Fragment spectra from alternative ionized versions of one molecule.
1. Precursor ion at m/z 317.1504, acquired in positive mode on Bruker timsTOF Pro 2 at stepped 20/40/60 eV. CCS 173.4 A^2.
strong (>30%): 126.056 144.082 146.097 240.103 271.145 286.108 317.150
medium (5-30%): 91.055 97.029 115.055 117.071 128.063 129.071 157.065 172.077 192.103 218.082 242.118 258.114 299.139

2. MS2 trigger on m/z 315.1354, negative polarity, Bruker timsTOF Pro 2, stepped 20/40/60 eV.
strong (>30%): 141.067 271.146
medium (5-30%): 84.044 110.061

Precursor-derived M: 316.1431 from 317.1504 as [M+H]+, 316.1427 from 315.1354 as [M-H]-.
Which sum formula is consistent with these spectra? C17H20N2O4. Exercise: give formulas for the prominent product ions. from the [M-H]- precursor, 271.146 C16H19N2O2-; 141.067 C6H9N2O2-; 110.061 C6H8NO-; 84.044 C4H6NO-. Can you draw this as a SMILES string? c1ccccc1C1(C(=O)O)CCN(C(=O)C2(C(=O)NC)CC2)C1. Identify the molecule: 1-[1-(methylcarbamoyl)cyclopropanecarbonyl]-3-phenylpyrrolidine-3-carboxylic acid.
